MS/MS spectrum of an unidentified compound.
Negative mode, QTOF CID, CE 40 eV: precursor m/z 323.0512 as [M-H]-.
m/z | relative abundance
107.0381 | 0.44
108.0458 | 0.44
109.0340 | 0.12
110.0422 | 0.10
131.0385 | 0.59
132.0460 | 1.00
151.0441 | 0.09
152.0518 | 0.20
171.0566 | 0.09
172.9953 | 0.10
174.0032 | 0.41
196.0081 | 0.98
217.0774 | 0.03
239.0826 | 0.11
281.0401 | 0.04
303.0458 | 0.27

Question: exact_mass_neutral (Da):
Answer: 324.0580
Question: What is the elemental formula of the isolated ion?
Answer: C14H12FN2O4S-
Question: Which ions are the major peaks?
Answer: 303.0458 C14H11N2O4S-; 174.0032 C6H5FNO2S-; 132.0460 C8H6NO-; 108.0458 C6H6NO-; 107.0381 C6H5NO-
Question: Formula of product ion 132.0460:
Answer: C8H6NO-
Question: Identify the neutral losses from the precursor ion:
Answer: FH (hydrogen fluoride) to 303.0458
Question: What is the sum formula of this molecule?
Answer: C14H13FN2O4S
Question: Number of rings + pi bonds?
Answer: 9
Question: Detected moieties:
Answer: amide, phenol, aniline nitrogen, sulfonamide, benzene ring, aryl fluoride
Question: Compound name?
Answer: N-{2-fluoro-5-[(3-hydroxyphenyl)sulfamoyl]phenyl}acetamide
Question: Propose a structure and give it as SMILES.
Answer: CC(=O)Nc1cc(S(=O)(=O)Nc2cccc(O)c2)ccc1F
